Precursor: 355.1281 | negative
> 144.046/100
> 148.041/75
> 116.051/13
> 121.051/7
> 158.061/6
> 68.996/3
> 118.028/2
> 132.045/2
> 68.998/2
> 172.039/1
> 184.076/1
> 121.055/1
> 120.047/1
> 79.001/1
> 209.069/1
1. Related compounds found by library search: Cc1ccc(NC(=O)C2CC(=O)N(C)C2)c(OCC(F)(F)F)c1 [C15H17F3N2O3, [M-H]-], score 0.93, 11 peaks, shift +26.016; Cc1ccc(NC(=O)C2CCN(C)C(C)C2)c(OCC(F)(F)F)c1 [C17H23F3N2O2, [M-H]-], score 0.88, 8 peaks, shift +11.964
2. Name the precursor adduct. [M-H]-
3. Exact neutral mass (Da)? 356.1348
4. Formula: C17H19F3N2O3
5. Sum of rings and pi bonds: 8
6. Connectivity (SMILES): Cc1ccc(NC(=O)C2CC(=O)N(C3CC3)C2)c(OCC(F)(F)F)c1
7. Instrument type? Bruker timsTOF Pro 2
8. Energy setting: 60 eV
9. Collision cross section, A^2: 184.1
